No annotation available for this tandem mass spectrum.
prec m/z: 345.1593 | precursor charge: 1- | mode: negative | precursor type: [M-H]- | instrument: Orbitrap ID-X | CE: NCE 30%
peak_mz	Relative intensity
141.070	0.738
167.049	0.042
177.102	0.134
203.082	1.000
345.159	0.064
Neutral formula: C22H22N2O2. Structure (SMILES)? CC(C)C(=O)Nc1cccc(NC(=O)Cc2cccc3ccccc23)c1.
